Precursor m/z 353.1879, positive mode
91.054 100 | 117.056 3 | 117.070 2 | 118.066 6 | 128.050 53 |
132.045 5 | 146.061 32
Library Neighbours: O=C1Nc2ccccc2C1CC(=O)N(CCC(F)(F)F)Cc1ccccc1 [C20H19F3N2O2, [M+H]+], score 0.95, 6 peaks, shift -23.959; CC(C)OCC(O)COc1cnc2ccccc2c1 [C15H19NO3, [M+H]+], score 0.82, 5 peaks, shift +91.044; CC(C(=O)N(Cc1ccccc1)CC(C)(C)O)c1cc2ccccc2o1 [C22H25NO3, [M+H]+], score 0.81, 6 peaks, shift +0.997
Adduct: [M+H]+
Candidate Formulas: C18H31ClF2S (+0.9 ppm), C21H24N2O3 (+5.5 ppm), C16H33O4PS (-8.8 ppm), C14H27F2N4O2P (-9.5 ppm); 48 CHNOPSFCl formulas within 10 ppm
Formula: C21H24N2O3
Precursor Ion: C21H25N2O3+
Diagnostic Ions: 91.054 = benzyl/tropylium
Rdbe: 11
Smiles: CC(C)(O)CN(Cc1ccccc1)C(=O)CC1C(=O)Nc2ccccc21
Instrument: Bruker timsTOF Pro 2
Collision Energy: 60 eV
Ccs: 184.2
